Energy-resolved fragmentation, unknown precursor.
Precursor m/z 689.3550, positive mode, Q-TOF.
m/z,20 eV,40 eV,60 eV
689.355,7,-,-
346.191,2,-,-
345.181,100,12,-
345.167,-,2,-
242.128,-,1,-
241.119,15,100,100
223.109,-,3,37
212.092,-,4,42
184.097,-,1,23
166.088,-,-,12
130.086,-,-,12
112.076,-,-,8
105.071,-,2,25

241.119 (C11H17N2O4+) becomes the base peak at high energy, while 345.181 (C19H25N2O4+) holds that role at low energy.
Ionized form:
[2M+H]+
Which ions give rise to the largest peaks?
345.181 C19H25N2O4+; 241.119 C11H17N2O4+; 223.109 C11H15N2O3+; 212.092 C10H14NO4+; 184.097 C9H14NO3+; 166.088 C9H12NO2+; 130.086 C6H12NO2+; 105.071 C8H9+
Anyone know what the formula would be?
C19H24N2O4
Tentative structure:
CC(c1ccccc1)N1CC(C(=O)N2CCCC(C(=O)O)C2)CC1=O
Title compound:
1-[5-oxo-1-(1-phenylethyl)pyrrolidine-3-carbonyl]piperidine-3-carboxylic acid
